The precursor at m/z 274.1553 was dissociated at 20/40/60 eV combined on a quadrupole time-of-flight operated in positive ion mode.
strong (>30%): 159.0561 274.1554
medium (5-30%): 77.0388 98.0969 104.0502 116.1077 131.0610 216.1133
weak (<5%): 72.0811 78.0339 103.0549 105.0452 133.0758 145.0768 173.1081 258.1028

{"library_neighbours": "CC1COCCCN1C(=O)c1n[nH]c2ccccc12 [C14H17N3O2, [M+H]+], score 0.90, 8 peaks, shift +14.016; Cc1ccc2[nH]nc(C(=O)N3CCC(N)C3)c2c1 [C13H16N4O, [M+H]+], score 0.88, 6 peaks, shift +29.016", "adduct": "[M+H]+", "neutral_mass": "273.1477", "candidate_formulas": "C7H21ClFN7O (0.0 ppm), C15H19N3O2 (+1.1 ppm), C8H19N9S (-1.4 ppm), C13H24NO3P (-5.0 ppm); 12 CHNOPSFCl formulas within 10 ppm", "formula": "C15H19N3O2", "diagnostic_ions": "77.0388 = phenyl", "smiles": "C1CCOC(C)CN1C(=O)c1n[nH]c2c(C)cccc12", "name": "7-methyl-3-(2-methyl-1,4-oxazepane-4-carbonyl)-1H-indazole"}
